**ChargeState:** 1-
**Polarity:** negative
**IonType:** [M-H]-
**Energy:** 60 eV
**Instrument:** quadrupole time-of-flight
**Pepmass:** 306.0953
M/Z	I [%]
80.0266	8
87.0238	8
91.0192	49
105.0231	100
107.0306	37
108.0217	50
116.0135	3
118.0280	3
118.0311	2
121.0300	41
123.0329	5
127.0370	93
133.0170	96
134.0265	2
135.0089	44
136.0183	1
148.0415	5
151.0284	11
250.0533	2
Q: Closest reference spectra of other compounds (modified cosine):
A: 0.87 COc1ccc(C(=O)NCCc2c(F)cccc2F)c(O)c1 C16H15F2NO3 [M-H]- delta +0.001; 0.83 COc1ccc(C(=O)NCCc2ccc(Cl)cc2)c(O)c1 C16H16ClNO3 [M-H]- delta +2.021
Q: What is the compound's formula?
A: C16H15F2NO3
Q: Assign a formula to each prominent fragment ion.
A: 135.0089 C7H3O3-; 133.0170 C7H3NO2-; 127.0370 C7H5F2-; 108.0217 C6H4O2-; 91.0192 C6H3O-
Q: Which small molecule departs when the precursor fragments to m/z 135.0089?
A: C9H11F2N
Q: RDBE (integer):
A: 9
Q: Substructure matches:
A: amide, phenol, methoxy, benzene ring, aryl fluoride
Q: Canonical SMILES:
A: c1(OC)ccc(C(=O)NCCc2cccc(F)c2F)c(O)c1
